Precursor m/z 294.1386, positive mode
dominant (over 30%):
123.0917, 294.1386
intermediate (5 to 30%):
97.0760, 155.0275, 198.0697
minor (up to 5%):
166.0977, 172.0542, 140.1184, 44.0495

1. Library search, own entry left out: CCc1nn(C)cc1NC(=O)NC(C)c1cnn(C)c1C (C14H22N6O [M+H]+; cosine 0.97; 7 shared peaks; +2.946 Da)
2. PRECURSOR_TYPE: [M+H]+
3. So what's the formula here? C13H19N5OS
4. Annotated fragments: 155.0275 C6H7N2OS+; 123.0917 C7H11N2+; 97.0760 C5H9N2+
5. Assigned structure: Cc1ncc(CNC(=O)NC(C)c2cnn(C)c2C)s1
6. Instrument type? Orbitrap ID-X
7. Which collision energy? 20% (normalized)
